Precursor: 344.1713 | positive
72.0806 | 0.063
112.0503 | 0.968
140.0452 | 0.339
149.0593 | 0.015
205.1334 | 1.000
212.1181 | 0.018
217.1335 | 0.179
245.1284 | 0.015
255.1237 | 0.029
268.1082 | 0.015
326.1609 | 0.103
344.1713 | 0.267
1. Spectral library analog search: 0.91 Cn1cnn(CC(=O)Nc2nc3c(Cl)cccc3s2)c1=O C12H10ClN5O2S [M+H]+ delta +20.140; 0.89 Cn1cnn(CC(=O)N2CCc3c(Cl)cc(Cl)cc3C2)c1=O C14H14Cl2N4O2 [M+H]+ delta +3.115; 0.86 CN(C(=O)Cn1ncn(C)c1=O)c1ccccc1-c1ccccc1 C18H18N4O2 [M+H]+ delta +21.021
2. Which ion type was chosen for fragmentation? [M+H]+
3. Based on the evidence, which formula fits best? C17H21N5O3
4. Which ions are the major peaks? 326.1609 C17H20N5O2+, 217.1335 C13H17N2O+, 205.1334 C12H17N2O+, 140.0452 C5H6N3O2+, 112.0503 C4H6N3O+
5. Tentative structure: CCN(C(=O)Cn1ncn(C)c1=O)C1CCN(c2ccccc2)C1=O
6. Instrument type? Orbitrap ID-X
7. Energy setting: NCE 20
